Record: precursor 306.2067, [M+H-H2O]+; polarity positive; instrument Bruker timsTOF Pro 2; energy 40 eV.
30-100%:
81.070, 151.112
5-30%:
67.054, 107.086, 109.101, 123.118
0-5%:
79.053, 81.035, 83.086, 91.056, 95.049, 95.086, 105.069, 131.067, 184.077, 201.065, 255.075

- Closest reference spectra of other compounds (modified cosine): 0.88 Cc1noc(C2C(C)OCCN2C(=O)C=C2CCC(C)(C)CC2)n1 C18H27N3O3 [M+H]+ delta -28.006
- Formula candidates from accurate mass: C18H29NO4 (+1.0 ppm), C16H31F2NOS (+1.7 ppm), C16H28F3NO2 (+8.6 ppm); 15 CHNOPSFCl formulas within 10 ppm
- What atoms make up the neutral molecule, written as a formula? C18H29NO4
- Give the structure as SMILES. CC1(C)CCC(=CC(=O)NCC(C(=O)O)C2CCOCC2)CC1
- Compound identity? 3-[2-(4,4-dimethylcyclohexylidene)acetamido]-2-(oxan-4-yl)propanoic acid
